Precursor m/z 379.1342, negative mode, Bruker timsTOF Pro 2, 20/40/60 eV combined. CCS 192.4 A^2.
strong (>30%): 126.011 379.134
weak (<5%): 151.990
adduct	[M-H]-
neutral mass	380.1404
formula	C21H21ClN4O
smiles	Cc1cnn(C2CCCc3ccccc32)c1NC(=O)Cc1ccc(Cl)cn1
